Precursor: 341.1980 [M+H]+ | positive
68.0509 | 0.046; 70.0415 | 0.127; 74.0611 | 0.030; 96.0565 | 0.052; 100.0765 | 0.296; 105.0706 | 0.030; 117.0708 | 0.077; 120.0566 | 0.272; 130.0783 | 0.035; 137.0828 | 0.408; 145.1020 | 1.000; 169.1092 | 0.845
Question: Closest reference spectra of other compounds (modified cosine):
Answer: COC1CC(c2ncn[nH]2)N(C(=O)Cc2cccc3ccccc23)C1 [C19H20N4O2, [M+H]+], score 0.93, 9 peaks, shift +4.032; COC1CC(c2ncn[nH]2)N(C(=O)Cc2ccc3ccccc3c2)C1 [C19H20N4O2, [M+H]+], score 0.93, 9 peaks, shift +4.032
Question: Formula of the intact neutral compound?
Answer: C19H24N4O2
Question: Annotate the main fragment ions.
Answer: 169.1092 C7H13N4O+, 145.1020 C11H13+, 137.0828 C6H9N4+, 120.0566 C6H6N3+, 117.0708 C9H9+, 100.0765 C5H10NO+, 96.0565 C4H6N3+, 70.0415 C2H4N3+
Question: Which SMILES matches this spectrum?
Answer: COC1CC(c2ncn[nH]2)N(C(=O)Cc2ccc3c(c2)CCCC3)C1
Question: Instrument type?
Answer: Bruker timsTOF Pro 2
Question: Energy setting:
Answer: 40 eV
Question: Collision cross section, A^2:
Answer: 183.5
